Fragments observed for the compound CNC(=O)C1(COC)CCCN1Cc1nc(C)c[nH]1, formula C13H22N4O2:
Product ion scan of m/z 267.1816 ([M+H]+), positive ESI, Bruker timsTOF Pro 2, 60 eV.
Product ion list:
Ion m/z	rel_int	assignment
82.065	999	C5H8N+
114.092	842	C6H12NO+
95.060	666	C5H7N2+
67.042	130	C4H5N+
85.065	119	C5H9O+
80.049	118	C5H6N+
86.059	91	C4H8NO+
84.081	82	C5H10N+
